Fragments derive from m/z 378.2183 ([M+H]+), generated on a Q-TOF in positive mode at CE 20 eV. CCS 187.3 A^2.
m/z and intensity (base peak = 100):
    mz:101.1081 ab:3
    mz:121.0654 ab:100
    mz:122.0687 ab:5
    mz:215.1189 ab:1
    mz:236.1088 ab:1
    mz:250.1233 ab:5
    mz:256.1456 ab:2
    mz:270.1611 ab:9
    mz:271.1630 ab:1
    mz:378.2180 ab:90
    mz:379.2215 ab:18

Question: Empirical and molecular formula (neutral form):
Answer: C23H27N3O2
Question: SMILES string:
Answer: COc1ccc(CN2CCCN(C(=O)Cc3c[nH]c4ccccc34)CC2)cc1
Question: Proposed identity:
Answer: 2-(1H-indol-3-yl)-1-{4-[(4-methoxyphenyl)methyl]-1,4-diazepan-1-yl}ethan-1-one
